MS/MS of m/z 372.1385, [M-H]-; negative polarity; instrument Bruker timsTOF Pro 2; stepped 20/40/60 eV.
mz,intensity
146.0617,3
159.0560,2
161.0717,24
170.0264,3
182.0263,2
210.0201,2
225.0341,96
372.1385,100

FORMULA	C19H23N3O3S
SMILES	CN(C)Cc1ccccc1CNS(=O)(=O)c1ccc2c(c1)C(=O)NCC2
